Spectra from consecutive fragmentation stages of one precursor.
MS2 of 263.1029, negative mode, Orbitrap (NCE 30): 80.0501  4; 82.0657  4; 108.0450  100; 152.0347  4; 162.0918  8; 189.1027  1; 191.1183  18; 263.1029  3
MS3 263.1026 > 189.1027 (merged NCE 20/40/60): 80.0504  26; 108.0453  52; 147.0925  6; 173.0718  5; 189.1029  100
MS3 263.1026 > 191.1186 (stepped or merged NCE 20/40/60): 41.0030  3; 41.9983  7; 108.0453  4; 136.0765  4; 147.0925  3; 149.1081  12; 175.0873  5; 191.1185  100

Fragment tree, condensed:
C13H15N2O4- -(C2H2O3)-> C11H13N2O-
C13H15N2O4- -(C2O3)-> C11H15N2O-
Adduct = [M-H]-
Formula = C13H16N2O4
Smiles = O=c1cc(C(=O)N2CCCCC2C(=O)O)ccn1C
Name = 1-(1-methyl-2-oxo-1,2-dihydropyridine-4-carbonyl)piperidine-2-carboxylic acid
